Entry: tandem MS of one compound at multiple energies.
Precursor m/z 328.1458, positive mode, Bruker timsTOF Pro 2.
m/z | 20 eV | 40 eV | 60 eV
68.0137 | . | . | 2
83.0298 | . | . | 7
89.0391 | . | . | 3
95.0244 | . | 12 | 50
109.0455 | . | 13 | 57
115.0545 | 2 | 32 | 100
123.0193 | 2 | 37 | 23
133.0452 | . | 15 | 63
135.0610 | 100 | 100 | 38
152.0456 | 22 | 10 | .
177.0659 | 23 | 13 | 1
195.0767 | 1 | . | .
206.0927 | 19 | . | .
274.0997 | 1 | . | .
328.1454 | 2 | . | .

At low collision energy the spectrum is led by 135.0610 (C9H8F+); at high energy, 115.0545 (C9H7+) takes over.
{"adduct": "[M+H]+", "formula": "C18H18FN3O2", "smiles": "C(Oc1cnc(C(=O)N2CCC2c2ccccc2F)cn1)C1CC1"}
